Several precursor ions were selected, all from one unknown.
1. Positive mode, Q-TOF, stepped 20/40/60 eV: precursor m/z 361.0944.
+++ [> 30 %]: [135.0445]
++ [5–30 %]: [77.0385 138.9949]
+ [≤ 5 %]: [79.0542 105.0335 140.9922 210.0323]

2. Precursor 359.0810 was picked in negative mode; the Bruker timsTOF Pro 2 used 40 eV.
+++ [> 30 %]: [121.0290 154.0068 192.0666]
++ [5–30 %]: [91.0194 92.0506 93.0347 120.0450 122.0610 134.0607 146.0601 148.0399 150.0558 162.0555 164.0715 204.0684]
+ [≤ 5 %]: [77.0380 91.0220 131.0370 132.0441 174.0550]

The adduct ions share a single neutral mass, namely 360.0871 from 361.0944 as [M+H]+, 360.0883 from 359.0810 as [M-H]-.
{"formula": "C18H17ClN2O4", "fragments": "from the [M-H]- precursor, 192.0666 C10H10NO3-; 162.0555 C9H8NO2-; 154.0068 C7H5ClNO-; 121.0290 C7H5O2-; 120.0450 C7H6NO-", "smiles": "O=C(CCNC(=O)c1ccc(Cl)cc1)NCc1ccc2c(c1)OCO2"}
